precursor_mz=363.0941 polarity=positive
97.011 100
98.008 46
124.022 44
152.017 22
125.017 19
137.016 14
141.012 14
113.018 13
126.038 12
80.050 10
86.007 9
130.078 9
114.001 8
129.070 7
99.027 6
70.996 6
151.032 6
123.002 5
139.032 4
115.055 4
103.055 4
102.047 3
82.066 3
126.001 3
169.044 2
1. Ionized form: [M+H]+
2. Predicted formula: C18H19ClN2O2S
3. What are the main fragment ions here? 152.017 C7H6NOS+; 124.022 C6H6NS+; 98.008 C4H4NS+
4. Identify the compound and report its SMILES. O=C(NC1(c2ccc(Cl)cc2)CCOCC1)c1scnc1C1CC1
5. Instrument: Bruker timsTOF Pro 2
6. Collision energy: 60 eV
7. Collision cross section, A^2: 189.4
